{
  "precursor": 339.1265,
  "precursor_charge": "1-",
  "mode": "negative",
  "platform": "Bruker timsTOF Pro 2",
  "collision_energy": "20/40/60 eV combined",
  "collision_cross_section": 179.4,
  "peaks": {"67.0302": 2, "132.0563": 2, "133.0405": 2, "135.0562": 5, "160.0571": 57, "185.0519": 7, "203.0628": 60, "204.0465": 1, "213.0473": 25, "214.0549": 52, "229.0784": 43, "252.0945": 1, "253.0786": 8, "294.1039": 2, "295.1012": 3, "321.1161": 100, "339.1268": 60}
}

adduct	[M-H]-
formula	C18H17FN4O2
smiles	Cc1nc2cc(F)ccc2cc1C(=O)NC1CC(O)C1n1cccn1
